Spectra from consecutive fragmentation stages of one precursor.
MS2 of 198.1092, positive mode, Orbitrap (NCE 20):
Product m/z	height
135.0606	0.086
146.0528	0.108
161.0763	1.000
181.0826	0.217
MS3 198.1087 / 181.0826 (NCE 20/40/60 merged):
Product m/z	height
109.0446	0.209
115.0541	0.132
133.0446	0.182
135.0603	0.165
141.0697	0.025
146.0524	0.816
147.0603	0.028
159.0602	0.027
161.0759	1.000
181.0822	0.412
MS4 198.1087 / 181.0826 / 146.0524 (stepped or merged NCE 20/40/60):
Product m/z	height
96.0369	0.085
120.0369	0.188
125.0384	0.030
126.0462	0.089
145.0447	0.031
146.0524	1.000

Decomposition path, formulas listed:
C11H14F2N+, minus H3N gives C11H11F2+, minus CH4F gives C10H7F+
Q: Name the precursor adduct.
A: [M+H]+
Q: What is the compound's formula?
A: C11H13F2N
Q: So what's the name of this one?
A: Mofegiline
Q: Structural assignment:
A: NCC(=CF)CCc1ccc(F)cc1
